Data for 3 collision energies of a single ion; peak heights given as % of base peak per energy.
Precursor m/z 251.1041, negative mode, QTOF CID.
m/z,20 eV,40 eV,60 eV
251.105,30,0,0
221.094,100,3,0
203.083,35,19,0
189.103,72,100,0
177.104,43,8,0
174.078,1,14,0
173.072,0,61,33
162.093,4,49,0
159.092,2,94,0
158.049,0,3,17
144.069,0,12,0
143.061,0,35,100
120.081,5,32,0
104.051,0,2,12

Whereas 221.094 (C11H13N2O3-) is the most intense fragment under gentle conditions, 143.061 (C9H7N2-) prevails under harsh ones.
Adduct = [M-H]-
Fragments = 221.094 C11H13N2O3-, 203.083 C11H11N2O2-, 189.103 C11H13N2O-, 177.104 C10H13N2O-, 173.072 C10H9N2O-, 162.093 C10H12NO-, 159.092 C10H11N2-, 158.049 C9H6N2O-
Formula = C12H16N2O4
Smiles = CN(C)c1cccc(C(=O)NC(CO)C(=O)O)c1
